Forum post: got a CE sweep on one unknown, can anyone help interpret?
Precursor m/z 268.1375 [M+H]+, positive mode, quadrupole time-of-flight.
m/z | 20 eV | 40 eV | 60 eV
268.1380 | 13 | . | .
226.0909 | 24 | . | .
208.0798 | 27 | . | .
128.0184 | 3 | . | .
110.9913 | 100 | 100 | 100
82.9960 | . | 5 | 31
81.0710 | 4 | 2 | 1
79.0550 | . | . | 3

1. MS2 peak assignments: 226.0909 C11H16NO2S+; 208.0798 C11H14NOS+; 110.9913 C5H3OS+; 82.9960 C4H3S+
2. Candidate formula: C14H21NO2S
3. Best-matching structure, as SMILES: CC(C)OC1CC(NC(=O)c2ccsc2)C1(C)C
4. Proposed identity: N-[2,2-dimethyl-3-(propan-2-yloxy)cyclobutyl]thiophene-3-carboxamide
